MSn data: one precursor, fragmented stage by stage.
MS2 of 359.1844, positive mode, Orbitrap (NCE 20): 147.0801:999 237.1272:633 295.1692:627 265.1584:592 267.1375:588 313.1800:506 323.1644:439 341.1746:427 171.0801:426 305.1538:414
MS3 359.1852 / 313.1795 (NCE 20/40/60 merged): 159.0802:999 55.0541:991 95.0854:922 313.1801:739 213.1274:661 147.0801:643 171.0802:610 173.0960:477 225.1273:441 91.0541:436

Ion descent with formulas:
C21H27O5+, minus CH2O2 gives C20H25O3+
1. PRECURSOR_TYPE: [M+H]+
2. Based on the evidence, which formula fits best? C21H26O5
3. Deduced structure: CC12C=CC(=O)C=C1CCC1C2C(=O)CC2(C)C1CCC2(O)C(=O)CO
4. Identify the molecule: prednisone
